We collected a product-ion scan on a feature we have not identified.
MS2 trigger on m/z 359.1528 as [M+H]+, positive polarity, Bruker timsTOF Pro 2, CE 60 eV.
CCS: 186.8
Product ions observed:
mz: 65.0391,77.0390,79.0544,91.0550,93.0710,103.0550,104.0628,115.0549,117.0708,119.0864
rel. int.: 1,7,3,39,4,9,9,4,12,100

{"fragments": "119.0864 C9H11+, 117.0708 C9H9+, 115.0549 C9H7+, 104.0628 C8H8+, 103.0550 C8H7+, 93.0710 C7H9+, 91.0550 C7H7+, 77.0390 C6H5+", "formula": "C20H23ClN2O2", "rdbe": "10", "smiles": "Cc1cccc(C)c1CN1CC2CN(C(=O)c3ccc(Cl)o3)CC2C1"}
